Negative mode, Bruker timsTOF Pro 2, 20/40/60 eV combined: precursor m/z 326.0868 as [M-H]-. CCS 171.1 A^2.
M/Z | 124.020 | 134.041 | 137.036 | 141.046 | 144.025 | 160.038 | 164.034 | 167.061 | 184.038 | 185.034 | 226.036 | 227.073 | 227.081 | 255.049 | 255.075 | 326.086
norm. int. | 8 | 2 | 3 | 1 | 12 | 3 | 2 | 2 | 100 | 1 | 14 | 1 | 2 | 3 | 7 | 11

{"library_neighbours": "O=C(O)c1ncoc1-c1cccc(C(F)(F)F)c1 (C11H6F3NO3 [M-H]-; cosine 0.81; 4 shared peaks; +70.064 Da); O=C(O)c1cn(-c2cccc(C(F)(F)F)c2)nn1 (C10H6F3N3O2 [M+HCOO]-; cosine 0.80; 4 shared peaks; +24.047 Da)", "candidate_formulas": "C13H12F3N5O2 (-0.7 ppm), C10H16ClF6N3 (+1.2 ppm), C10H13F4N5O3 (-4.2 ppm), C19H10FN5 (+6.3 ppm), C12H20Cl2FN3O2 (+7.4 ppm); 58 CHNOPSFCl formulas within 10 ppm", "formula": "C13H12F3N5O2", "smiles": "O=C(N)CCNC(=O)c1cn(-c2ccccc2C(F)(F)F)nn1"}
